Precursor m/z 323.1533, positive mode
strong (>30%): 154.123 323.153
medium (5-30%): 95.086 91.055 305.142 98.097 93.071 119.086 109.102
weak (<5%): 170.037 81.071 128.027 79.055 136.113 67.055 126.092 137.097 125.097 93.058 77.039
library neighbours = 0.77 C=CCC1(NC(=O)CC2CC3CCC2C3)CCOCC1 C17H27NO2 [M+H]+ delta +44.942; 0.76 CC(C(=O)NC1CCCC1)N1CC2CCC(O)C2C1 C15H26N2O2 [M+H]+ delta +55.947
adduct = [M+H]+
neutral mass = 322.1448
candidate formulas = C10H22F4N4OS (+3.0 ppm), C17H23ClN2O2 (+3.8 ppm), C12H21ClF2N6 (-7.5 ppm); 38 CHNOPSFCl formulas within 10 ppm
formula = C17H23ClN2O2
fragments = 154.123 C9H16NO+; 95.086 C7H11+; 91.055 C7H7+
smiles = O=C(CCN1CCCCC1C1(O)CC1)Nc1ccccc1Cl
instrument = Bruker timsTOF Pro 2
collision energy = stepped 20/40/60 eV
